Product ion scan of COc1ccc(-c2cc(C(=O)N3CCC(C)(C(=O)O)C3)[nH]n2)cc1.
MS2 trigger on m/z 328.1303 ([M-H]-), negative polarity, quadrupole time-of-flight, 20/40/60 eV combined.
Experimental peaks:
Large [>30%] | 328.1302 [C17H18N3O4-], 284.1403 [C16H18N3O2-], 118.0302 [C7H4NO-]
Medium [5-30%] | 269.1169, 158.0483 [C9H6N2O-], 143.0252, 173.0718 [C10H9N2O-], 216.0772 [C11H10N3O2-]
Small [<5%] | 298.1194 [C16H16N3O3-], 201.0541, 129.0349
CCS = 185.3
